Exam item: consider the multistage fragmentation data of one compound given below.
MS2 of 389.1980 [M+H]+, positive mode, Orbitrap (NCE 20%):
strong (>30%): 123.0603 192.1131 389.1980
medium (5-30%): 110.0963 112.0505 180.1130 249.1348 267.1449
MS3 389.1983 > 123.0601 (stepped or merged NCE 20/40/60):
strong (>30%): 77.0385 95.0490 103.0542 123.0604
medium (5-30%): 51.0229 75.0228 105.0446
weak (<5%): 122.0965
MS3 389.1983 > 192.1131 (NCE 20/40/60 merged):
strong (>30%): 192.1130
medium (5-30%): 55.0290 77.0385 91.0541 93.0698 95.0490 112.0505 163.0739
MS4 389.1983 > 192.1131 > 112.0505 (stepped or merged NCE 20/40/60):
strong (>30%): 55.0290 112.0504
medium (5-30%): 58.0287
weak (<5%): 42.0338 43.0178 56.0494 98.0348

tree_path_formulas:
C20H26FN4O3+ -(C12H18N4O3)-> C8H8F+
C20H26FN4O3+ -(C10H12FNO2)-> C10H14N3O+ -(C6H8)-> C4H6N3O+
1. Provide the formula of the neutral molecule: C20H25FN4O3
2. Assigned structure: N1(C(=O)COCCc2cccc(F)c2)CCC(C2CC2)C1c1n[nH]c(=O)n1C
